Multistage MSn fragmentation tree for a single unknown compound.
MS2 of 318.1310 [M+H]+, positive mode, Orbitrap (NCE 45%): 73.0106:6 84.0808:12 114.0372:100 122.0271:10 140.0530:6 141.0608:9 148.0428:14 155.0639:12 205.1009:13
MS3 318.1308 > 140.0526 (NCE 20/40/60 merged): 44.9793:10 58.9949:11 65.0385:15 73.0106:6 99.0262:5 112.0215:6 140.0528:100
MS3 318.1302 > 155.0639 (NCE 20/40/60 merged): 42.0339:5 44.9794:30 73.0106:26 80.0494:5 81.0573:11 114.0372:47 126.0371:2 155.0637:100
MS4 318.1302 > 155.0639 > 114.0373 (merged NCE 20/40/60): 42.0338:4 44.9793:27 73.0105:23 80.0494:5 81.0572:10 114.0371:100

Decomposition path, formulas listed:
C13H24N3O2S2+ -(C6H14N2O2S)-> C7H10NS+
C13H24N3O2S2+ -(C6H13NO2S)-> C7H11N2S+ -(C2H3N)-> C5H8NS+
Q: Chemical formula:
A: C13H23N3O2S2
Q: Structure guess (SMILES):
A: Cc1nc(C)c(C(C)N(C)S(=O)(=O)N2CCCCC2)s1
Q: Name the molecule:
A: N-[1-(2,4-dimethyl-1,3-thiazol-5-yl)ethyl]-N-methylpiperidine-1-sulfonamide
